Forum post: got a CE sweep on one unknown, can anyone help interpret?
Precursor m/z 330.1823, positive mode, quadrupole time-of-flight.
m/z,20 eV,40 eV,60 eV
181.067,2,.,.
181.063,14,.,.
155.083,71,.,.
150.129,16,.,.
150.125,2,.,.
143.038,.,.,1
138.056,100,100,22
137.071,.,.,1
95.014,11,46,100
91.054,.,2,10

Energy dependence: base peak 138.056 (C7H8NO2+) at low CE -> 95.014 (C5H3O2+) at high CE.
{"adduct": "[M+H]+", "formula": "C18H23N3O3", "smiles": "CC(CCc1ccccc1)NC(=O)NCCNC(=O)c1ccco1", "name": "N-(2-{[(4-phenylbutan-2-yl)carbamoyl]amino}ethyl)furan-2-carboxamide"}
